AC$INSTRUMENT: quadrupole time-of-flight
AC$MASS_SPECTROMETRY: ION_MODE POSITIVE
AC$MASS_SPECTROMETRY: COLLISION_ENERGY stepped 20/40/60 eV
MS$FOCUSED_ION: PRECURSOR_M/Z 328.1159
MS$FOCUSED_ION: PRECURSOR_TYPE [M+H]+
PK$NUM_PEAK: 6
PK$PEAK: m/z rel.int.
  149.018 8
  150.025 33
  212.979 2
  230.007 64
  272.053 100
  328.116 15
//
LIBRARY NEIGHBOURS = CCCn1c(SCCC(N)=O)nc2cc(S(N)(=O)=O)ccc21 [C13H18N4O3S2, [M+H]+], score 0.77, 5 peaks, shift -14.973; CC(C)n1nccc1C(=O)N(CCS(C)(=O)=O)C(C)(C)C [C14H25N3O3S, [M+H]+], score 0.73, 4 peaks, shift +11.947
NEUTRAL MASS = 327.1075
CANDIDATE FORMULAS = C8H18ClF4N5O2 (+0.3 ppm), C14H18F5NS (+1.9 ppm), C12H18N5O4P (-3.1 ppm), C14H21N3O2S2 (+3.4 ppm), C11H17ClF3N5O (+3.8 ppm); 54 CHNOPSFCl formulas within 10 ppm
FORMULA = C14H21N3O2S2
FRAGMENTS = 272.053 C10H14N3O2S2+; 230.007 C7H8N3O2S2+
GROUPS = sulfonamide; thioether; benzene ring; imidazole
SMILES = CCCn1c(SC(C)CC)nc2cc(S(N)(=O)=O)ccc21
NAME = 2-(butan-2-ylsulfanyl)-1-propyl-1H-1,3-benzodiazole-5-sulfonamide
